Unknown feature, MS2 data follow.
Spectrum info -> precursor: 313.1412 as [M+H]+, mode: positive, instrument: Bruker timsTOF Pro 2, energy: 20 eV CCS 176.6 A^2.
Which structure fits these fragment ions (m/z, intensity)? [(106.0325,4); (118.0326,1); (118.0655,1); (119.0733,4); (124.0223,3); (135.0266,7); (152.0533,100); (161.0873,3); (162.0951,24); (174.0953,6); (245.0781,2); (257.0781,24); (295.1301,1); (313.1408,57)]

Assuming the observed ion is [M+H]+, M is 313.1412 - 1.0073 = 312.1339 Da.
Candidates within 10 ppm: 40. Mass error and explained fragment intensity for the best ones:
C10H19F3N6S -1.5 ppm, 57%
C15H24N2OS2 +2.9 ppm, 98%
C12H20N6O2S -9.4 ppm, 83%
Preferred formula C15H24N2OS2 -- +2.9 ppm, RDBE 5, strongest fragment support.
Explaining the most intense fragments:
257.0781 C11H17N2OS2+, loss of C4H8
174.0953 C8H16NOS+, loss of C7H9NS
162.0951 C7H16NOS+, loss of C8H9NS
161.0873 C7H15NOS+, loss of C8H10NS
152.0533 C8H10NS+, loss of C7H15NOS
135.0266 C8H7S+, loss of C7H18N2OS
124.0223 C6H6NS+, loss of C9H19NOS
106.0325 C3H8NOS+, loss of C12H17NS
Fragment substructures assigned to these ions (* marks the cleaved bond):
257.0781 *c1ncc(CN2CCS(=O)C(C)(C)CC2)s1
174.0953 *CN1CCS(=O)C(C)(C)CC1
162.0951 *N1CCS(=O)C(C)(C)CC1
161.0873 *N1CCS(=O)C(C)(C)CC1
Structure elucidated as CC1(C)CCN(Cc2cnc(C3CCC3)s2)CCS1=O; its formula is C15H24N2OS2.
